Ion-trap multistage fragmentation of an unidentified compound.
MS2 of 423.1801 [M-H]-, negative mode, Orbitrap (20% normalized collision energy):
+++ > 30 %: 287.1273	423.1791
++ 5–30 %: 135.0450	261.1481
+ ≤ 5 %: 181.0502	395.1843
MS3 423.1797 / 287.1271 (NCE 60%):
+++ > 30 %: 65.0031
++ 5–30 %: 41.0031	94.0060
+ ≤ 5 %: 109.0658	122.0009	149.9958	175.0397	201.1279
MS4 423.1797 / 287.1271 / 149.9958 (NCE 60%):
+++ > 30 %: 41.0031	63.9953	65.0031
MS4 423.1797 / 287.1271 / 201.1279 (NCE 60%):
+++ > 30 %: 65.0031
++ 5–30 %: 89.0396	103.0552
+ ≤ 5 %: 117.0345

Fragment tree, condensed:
C25H27O6-, minus C8H8O2 gives C17H19O4-, minus C10H17 gives C7H2O4-
C25H27O6-, minus C8H8O2 gives C17H19O4-, minus C3H2O3 gives C14H17O-
1. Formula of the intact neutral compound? C25H28O6
2. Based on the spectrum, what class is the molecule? Phenylpropanoids and polyketides > Flavonoids > Flavans
3. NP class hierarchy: Shikimates and Phenylpropanoids; Flavonoids
4. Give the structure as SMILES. CC(C)=CCCC(C)=CCc1c(O)cc2c(c1O)C(=O)CC(c1ccc(O)c(O)c1)O2
5. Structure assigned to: Nymphaeol a
6. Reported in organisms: Paulownia tomentosa, Schizolaena hystrix, Macaranga alnifolia, Macaranga tanarius
